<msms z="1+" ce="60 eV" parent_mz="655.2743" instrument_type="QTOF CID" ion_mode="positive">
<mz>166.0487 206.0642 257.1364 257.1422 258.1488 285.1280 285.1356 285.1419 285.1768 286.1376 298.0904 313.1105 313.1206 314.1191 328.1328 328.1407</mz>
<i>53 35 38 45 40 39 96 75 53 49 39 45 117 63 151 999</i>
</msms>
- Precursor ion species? [2M+H]+
- What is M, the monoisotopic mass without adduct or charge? 327.1331
- Assigned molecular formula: C16H17N5O3
- Which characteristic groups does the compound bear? methoxy; aniline nitrogen; benzene ring; imidazole; pyrimidine
- Tentative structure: c1c(C)ccc(OC)c1N1CCn2c1nc1c2c(=O)[nH]c(=O)n1C
- Known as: 8-(2-methoxy-5-methylphenyl)-1-methyl-1H,2H,3H,4H,6H,7H,8H-imidazo[1,2-g]purine-2,4-dione
